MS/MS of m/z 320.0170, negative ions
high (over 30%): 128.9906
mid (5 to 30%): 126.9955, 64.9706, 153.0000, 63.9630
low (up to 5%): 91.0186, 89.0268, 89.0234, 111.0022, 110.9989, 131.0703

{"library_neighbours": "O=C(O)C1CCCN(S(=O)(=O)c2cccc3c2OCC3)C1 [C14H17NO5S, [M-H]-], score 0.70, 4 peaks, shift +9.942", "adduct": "[M-H]-", "neutral_mass": "321.0238", "formula": "C12H13ClFNO4S", "fragments": "128.9906 C6H3ClF-, 91.0186 C6H3O-, 64.9706 HO2S-, 63.9630 O2S-", "name": "2-[N-(cyclopropylmethyl)-3-chloro-2-fluorobenzenesulfonamido]acetic acid", "smiles": "N(CC(=O)O)(CC1CC1)S(=O)(=O)c1cccc(Cl)c1F", "instrument": "Bruker timsTOF Pro 2", "collision_energy": "60 eV", "ccs": "166.7"}
